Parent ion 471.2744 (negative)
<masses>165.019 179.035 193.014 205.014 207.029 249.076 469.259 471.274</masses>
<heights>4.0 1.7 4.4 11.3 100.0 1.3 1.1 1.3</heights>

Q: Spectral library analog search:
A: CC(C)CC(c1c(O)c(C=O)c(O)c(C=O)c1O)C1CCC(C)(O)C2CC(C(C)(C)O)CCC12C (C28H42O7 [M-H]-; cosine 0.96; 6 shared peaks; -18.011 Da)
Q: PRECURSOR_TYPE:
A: [M-H]-
Q: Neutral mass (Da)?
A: 472.2825
Q: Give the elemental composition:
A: C28H40O6
Q: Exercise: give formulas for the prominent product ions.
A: 207.029 C10H7O5-, 205.014 C10H5O5-, 193.014 C9H5O5-
Q: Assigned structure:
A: CC(C)CC(c1c(O)c(C=O)c(O)c(C=O)c1O)C1(C)CCC2C1C1C(CCC2(C)O)C1(C)C
Q: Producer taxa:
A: Eucalyptus globulus, Eucalyptus macrocarpa and others
Q: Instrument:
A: Orbitrap ID-X
Q: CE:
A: NCE 60
